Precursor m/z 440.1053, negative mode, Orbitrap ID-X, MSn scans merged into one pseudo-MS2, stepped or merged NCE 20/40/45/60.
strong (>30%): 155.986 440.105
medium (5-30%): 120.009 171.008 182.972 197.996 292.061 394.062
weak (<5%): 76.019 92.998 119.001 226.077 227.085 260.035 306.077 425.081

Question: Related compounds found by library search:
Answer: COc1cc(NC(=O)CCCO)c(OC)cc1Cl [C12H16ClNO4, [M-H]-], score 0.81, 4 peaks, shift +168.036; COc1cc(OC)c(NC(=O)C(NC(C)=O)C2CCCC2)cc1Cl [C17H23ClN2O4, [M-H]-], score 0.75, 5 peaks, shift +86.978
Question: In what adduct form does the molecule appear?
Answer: [M-H]-
Question: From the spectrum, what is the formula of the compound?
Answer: C19H24ClN3O5S
Question: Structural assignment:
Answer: COc1cc(OC)c(NC(=O)c2[nH]c(C)c(S(=O)(=O)N3CCCC3)c2C)cc1Cl
Question: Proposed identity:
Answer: N-(5-CHLORO-2,4-DIMETHOXYPHENYL)-3,5-DIMETHYL-4-(PYRROLIDINE-1-SULFONYL)-1H-PYRROLE-2-CARBOXAMIDE
